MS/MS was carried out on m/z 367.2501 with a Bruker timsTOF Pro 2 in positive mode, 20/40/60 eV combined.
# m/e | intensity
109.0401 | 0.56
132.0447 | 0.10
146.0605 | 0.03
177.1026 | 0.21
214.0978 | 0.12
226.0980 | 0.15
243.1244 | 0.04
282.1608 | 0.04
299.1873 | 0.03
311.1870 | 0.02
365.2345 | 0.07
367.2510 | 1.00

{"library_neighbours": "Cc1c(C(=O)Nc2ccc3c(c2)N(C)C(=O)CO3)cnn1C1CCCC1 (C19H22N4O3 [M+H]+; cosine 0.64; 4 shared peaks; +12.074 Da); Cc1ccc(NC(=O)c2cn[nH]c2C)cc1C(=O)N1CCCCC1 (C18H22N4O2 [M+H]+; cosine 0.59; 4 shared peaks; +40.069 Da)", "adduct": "[M+H]+", "formula": "C22H30N4O", "precursor_ion": "C22H31N4O+", "fragments": "299.1873 C17H23N4O+; 282.1608 C17H20N3O+; 243.1244 C13H15N4O+; 226.0980 C13H12N3O+; 214.0978 C12H12N3O+; 177.1026 C10H13N2O+; 132.0447 C8H6NO+; 109.0401 C5H5N2O+", "smiles": "Cc1c(C(=O)Nc2cccc3c2CN(CC(C)C)C3)cnn1C1CCCC1"}
